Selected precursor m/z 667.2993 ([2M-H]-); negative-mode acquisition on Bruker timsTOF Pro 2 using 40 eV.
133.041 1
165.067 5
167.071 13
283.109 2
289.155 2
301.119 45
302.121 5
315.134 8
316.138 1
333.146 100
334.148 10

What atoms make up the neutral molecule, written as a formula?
C17H22N2O5
Report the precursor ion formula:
C34H43N4O10-
Fragment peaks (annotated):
333.146 C17H21N2O5-; 301.119 C16H17N2O4-; 167.071 C9H11O3-
Can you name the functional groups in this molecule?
carboxylic acid; amide; methoxy; carbamate; benzene ring
What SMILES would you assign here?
COC(=O)Nc1ccc(NC(=O)CC2(C(=O)O)CCCCC2)cc1
